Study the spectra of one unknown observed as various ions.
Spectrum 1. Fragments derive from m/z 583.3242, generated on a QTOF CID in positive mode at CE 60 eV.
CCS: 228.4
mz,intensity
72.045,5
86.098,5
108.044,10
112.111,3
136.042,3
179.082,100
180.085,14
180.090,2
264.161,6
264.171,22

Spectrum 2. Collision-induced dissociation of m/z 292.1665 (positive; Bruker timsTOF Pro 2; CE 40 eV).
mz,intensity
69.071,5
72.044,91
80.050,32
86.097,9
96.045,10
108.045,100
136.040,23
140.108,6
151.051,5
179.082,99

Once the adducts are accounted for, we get 291.1585 from 583.3242 as [2M+H]+; 291.1592 from 292.1665 as [M+H]+.
{"formula": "C15H21N3O3", "fragments": "from the [2M+H]+ precursor, 264.171 C14H22N3O2+; 179.082 C9H11N2O2+; 108.044 C6H6NO+; 86.098 C5H12N+; 72.045 C3H6NO+", "smiles": "CC(C)CC1C(=O)NCCN1C(=O)c1cc(C2CC2)no1"}
